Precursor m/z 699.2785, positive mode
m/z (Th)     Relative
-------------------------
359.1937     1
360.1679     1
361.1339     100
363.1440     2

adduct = [2M+Na]+
formula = C17H20F2N2O3
instrument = Bruker timsTOF Pro 2
collision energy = 20 eV
ccs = 255.0
